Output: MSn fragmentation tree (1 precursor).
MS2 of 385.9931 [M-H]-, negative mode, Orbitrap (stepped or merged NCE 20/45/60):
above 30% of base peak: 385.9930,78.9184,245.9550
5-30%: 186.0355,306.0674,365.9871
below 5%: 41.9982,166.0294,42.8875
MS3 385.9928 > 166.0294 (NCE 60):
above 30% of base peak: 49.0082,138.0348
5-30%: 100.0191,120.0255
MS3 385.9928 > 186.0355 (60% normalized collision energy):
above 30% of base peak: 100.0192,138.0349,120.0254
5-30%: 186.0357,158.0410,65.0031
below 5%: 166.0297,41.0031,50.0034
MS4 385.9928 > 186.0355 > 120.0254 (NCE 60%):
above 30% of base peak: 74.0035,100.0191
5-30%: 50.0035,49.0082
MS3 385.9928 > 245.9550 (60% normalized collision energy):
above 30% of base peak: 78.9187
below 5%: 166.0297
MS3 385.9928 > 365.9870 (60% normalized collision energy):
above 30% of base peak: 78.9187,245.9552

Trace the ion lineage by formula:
C17H10BrFN3O2- -(C6H6BrFN2O)-> C11H4NO-
C17H10BrFN3O2- -(C6H5FN2O)-> C11H5BrNO-
C17H10BrFN3O2- -(FH)-> C17H9BrN3O2-
Question: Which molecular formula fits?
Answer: C17H11BrFN3O2
Question: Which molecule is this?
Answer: ERK5-IN-2
Question: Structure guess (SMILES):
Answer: O=C(Nc1cccnc1)c1cc(C(=O)c2c(F)cccc2Br)c[nH]1
